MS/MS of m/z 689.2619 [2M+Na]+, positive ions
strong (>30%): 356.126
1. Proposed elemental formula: C16H20ClN5O
2. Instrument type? Bruker timsTOF Pro 2
3. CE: 40 eV
4. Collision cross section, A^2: 273.0
